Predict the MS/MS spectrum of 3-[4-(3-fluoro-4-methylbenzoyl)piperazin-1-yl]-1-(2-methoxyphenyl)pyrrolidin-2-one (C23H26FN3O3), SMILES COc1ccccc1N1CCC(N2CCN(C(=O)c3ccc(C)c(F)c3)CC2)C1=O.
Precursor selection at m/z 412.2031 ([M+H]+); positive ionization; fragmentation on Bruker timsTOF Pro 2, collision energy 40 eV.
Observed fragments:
```
[84.0681] 3 "C4H8N2+"
[109.0453] 13 "C7H6F+"
[111.0926] 3 "C6H11N2+"
[120.0450] 6
[121.0526] 16 "C7H7NO+"
[136.0762] 100 "C8H10NO+"
[137.0403] 92 "C8H6FO+"
[180.0824] 14 "C10H11FNO+"
[192.1023] 2 "C11H14NO2+"
[206.0975] 7 "C12H13FNO+"
[249.1403] 25 "C14H18FN2O+"
[258.1606] 3 "C15H20N3O+"
```
